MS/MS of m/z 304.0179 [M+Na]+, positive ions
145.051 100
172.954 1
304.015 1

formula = C13H12ClNO2S
fragments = 145.051 C7H8NNaO+
groups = methoxy; benzene ring; pyridine; aryl chloride
name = 2-[(3-chlorobenzenesulfinyl)methyl]-6-methoxypyridine
smiles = O=S(Cc1cccc(OC)n1)c1cccc(Cl)c1
instrument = Bruker timsTOF Pro 2
collision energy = stepped 20/40/60 eV
ccs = 165.6
